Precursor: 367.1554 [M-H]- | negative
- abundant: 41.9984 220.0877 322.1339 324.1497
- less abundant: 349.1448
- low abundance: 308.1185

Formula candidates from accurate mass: C14H26ClFN4O4 (0.0 ppm), C19H25FO6 (-2.3 ppm), C23H20N4O (-2.8 ppm), C17H25ClN4O3 (+3.1 ppm), C16H25N4O4P (+3.6 ppm); 35 CHNOPSFCl formulas within 5 ppm
Which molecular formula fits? C23H20N4O
Assign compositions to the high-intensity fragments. 322.1339 C22H16N3-, 220.0877 C14H10N3-, 41.9984 CNO-
rdbe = 16
State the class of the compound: Quinoline carboxamides
Compound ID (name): cFMS Receptor Inhibitor II
Structural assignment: Cc1ccc(Nc2c(C(N)=O)cnc3cc(-c4ccncc4)ccc23)cc1C
MS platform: Orbitrap ID-X
Which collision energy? NCE 60
